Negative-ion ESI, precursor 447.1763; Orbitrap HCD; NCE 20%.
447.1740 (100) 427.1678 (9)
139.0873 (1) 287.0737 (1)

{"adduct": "[M-H]-", "neutral_mass": "448.1835", "candidate_formulas": "C21H23F3N6O2 (+0.3 ppm), C28H26F2O3 (-3.2 ppm), C18H29F5N2O3S (+3.7 ppm); 103 CHNOPSFCl formulas within 5 ppm", "formula": "C21H23F3N6O2", "precursor_ion": "C21H22F3N6O2-", "smiles": "OC1CCC(Nc2ncc3nc(Nc4c(F)cc(F)cc4F)n(C4CCOC4)c3n2)CC1", "name": "Tanzisertib"}
